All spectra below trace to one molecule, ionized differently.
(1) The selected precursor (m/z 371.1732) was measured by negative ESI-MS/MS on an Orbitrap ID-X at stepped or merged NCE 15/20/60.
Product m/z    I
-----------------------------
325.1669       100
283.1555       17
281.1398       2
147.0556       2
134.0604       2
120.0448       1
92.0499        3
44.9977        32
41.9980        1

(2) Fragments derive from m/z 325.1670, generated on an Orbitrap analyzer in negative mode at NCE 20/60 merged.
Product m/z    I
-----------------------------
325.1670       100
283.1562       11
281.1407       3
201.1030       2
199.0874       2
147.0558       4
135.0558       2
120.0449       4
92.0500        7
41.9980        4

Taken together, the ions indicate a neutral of 326.1750 from 371.1732 as [M+HCOO]-, 326.1743 from 325.1670 as [M-H]-.
- What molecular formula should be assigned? C18H22N4O2
- For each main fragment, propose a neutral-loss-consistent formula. from the [M+HCOO]- precursor, 325.1669 C18H21N4O2-, 283.1555 C16H19N4O-
- Compound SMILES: CC(=O)Nc1ccc(C(=O)N2CCCC(c3cnn(C)c3)C2)cc1
